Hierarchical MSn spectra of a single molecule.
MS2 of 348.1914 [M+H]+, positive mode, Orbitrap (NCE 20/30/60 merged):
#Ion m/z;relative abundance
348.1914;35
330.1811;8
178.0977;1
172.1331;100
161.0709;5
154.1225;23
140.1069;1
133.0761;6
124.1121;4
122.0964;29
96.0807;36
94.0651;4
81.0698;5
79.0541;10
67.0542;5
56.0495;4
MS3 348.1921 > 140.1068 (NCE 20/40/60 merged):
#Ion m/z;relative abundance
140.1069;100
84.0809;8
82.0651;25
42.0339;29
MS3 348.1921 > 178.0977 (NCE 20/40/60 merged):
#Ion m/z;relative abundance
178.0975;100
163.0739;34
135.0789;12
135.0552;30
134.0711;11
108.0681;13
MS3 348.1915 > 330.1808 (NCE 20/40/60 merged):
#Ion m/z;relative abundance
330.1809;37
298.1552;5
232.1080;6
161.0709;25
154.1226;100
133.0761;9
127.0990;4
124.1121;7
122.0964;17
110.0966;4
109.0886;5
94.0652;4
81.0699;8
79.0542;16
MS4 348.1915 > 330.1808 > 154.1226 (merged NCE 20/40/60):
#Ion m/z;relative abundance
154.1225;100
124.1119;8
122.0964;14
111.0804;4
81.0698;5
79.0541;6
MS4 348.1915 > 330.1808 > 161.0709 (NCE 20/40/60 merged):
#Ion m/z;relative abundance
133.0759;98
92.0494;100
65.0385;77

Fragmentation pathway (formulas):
C18H26N3O4+ -(C10H12N2O3)-> C8H14NO+
C18H26N3O4+ -(C9H14O3)-> C9H12N3O+
C18H26N3O4+ -(H2O)-> C18H24N3O3+ -(C9H8N2O2)-> C9H16NO+
C18H26N3O4+ -(H2O)-> C18H24N3O3+ -(C9H15NO2)-> C9H9N2O+
Question: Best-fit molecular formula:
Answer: C18H25N3O4
Question: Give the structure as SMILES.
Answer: COCC1(O)CCN(C(C)C(=O)N2CC(=O)Nc3ccccc32)CC1
